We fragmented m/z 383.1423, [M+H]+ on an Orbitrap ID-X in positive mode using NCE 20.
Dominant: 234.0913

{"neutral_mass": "382.1351", "formula": "C21H22N2O3S", "fragments": "234.0913 C16H12NO+", "smiles": "CSCCC(NC(=O)c1ccc2ccn(Cc3ccccc3)c2c1)C(=O)O"}
